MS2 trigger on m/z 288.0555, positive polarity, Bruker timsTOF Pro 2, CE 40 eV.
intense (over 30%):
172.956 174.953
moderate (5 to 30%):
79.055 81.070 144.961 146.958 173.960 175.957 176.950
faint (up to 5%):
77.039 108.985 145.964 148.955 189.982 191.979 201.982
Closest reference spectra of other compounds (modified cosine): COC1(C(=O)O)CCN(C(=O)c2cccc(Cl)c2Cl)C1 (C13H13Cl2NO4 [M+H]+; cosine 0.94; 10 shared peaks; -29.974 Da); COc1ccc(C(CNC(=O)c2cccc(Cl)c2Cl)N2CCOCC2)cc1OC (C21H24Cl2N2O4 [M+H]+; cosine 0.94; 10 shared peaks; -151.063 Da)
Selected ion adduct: [M+H]+
Formulas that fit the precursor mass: C13H15Cl2NO2 (+0.8 ppm), C9H16ClFNO4P (-2.5 ppm), C9H7F2N5O4 (+5.6 ppm); 40 CHNOPSFCl formulas within 10 ppm
Molecular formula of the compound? C13H15Cl2NO2
Product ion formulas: 172.956 C7H3Cl2O+; 144.961 C6H3Cl2+; 81.070 C6H9+; 79.055 C6H7+
Substructures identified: amide; alcohol; benzene ring; piperidine; aryl chloride
Structure, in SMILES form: Clc1cc(Cl)cc(C(=O)N2CCC(C)(O)CC2)c1
